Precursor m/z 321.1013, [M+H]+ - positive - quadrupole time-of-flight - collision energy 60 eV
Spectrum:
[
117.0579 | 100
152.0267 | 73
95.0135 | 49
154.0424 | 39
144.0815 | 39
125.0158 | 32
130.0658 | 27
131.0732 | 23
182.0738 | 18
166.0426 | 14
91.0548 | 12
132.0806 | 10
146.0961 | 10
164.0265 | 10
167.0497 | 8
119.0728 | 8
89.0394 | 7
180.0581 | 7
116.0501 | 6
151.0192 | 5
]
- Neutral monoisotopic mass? 320.0928
- Calculated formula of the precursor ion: C16H18ClN2O3+
- Can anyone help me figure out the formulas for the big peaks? 154.0424 C8H9ClN+; 152.0267 C8H7ClN+; 144.0815 C10H10N+; 117.0579 C8H7N+; 95.0135 C5H3O2+
- Formula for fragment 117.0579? C8H7N+
- Single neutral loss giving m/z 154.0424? C8H9NO3
- What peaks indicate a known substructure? 125.0158 = chlorobenzyl, 91.0548 = benzyl/tropylium
- Identify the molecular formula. C16H17ClN2O3
- Degree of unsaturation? 9
- Substructure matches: amide; aniline nitrogen; benzene ring; morpholine; furan; aryl chloride
- Annotation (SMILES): O=C(NCc1cc(Cl)ccc1N1CCOCC1)c1ccco1
